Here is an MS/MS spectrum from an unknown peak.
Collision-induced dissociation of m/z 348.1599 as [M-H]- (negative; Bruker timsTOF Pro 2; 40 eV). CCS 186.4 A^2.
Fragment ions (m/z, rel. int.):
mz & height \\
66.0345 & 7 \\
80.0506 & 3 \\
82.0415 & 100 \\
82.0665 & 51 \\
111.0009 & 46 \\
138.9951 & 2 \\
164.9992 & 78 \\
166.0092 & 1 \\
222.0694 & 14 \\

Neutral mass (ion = [M-H]-): 348.1599 + 1.0073 = 349.1672 Da.
Mass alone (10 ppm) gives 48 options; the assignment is C17H24ClN5O, error +0.7 ppm, RDBE 8.
Formulas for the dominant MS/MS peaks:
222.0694 C12H13ClNO-, loss of C5H10N4
111.0009 C6H4Cl-, loss of C11H19N5O
82.0665 C5H8N-, loss of C12H15ClN4O
82.0415 C3H4N3-, loss of C14H19ClN2O
Conclusion: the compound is CC(C)CC(NC(=O)N(C)Cc1ncnn1C)c1ccc(Cl)cc1, formula C17H24ClN5O.
